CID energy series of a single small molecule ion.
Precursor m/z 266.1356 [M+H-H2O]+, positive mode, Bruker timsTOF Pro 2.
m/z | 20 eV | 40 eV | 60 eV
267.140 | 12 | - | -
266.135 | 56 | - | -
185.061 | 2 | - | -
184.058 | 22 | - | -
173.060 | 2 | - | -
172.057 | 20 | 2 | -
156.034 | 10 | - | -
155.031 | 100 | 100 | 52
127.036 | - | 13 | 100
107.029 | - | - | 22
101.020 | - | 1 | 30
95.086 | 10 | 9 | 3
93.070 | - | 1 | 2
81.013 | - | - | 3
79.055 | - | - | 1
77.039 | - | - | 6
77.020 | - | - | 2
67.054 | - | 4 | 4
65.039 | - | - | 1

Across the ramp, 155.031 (C8H5F2O+) is the base peak at the low end and 127.036 (C7H5F2+) at the high end.
Suggest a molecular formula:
C15H19F2NO2
Candidate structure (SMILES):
C1CC(O)CC(CNC(=O)c2cc(C)c(F)cc2F)C1
Which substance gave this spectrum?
2,4-difluoro-N-[(3-hydroxycyclohexyl)methyl]-5-methylbenzamide
